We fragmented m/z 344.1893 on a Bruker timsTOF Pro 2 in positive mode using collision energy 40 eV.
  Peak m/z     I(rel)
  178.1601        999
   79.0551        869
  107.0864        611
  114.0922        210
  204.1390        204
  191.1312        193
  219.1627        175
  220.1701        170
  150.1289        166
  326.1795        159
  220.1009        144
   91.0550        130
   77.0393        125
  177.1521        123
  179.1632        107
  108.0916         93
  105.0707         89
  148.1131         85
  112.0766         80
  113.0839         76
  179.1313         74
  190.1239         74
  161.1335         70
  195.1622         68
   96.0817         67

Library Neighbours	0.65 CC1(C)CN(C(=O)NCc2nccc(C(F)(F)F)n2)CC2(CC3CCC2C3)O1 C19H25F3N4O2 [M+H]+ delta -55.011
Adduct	[M+H]+
Neutral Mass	343.1817
Formula	C17H29NO4S
Fragments	178.1601 C12H20N+; 107.0864 C8H11+; 79.0551 C6H7+
Groups	amide, sulfone, morpholine
Smiles	CC(C)S(=O)(=O)CC(=O)N1CC(C)(C)OC2(CC3CCC2C3)C1
